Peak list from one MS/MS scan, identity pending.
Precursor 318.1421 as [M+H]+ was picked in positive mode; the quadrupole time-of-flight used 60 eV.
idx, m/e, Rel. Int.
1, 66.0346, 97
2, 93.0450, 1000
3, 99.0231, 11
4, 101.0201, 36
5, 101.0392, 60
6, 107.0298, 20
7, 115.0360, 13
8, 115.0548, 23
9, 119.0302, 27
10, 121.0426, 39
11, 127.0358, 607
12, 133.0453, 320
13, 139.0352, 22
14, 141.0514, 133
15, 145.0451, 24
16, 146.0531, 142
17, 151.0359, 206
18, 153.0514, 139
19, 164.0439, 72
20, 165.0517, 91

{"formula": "C17H17F2N3O", "groups": "amide; benzene ring; pyrrolidine; aryl fluoride", "smiles": "C1CC(c2ccc(F)c(F)c2)C(C)N1C(=O)c1nccnc1C"}
